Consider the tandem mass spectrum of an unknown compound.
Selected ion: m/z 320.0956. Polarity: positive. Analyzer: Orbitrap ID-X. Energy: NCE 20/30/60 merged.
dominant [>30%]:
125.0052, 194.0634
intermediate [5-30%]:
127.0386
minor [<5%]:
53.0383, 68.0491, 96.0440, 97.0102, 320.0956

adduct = [M+H]+
formula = C16H17NO4S
groups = amide; pyrrolidine; thiophene
smiles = Cc1cc(OC2CCN(C(=O)c3ccc(C)s3)C2)cc(=O)o1
